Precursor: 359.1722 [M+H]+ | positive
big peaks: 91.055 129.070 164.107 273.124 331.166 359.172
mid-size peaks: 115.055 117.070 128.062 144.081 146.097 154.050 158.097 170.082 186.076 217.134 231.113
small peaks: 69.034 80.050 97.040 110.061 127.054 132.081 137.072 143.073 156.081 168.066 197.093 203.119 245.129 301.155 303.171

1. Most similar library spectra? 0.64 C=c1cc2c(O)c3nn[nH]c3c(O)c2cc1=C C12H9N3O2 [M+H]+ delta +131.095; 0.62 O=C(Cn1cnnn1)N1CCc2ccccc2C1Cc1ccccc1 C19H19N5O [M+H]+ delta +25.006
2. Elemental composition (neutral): C18H22N4O4
3. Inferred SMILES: COC1COCC1n1cc(C(=O)N2CC(CO)(c3ccccc3)C2)nn1
4. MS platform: Bruker timsTOF Pro 2
5. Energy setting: 20/40/60 eV combined
6. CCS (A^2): 188.6
